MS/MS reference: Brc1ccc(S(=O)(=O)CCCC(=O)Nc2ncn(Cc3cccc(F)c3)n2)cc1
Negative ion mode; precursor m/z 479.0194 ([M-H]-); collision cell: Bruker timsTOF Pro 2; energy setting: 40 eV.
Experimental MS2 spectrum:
# strong (>30%)
78.9181 [Br-], 154.9511, 218.9118 [C6H4BrO2S-]
# weak (<5%)
135.9964, 434.9764
CCS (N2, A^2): 203.7
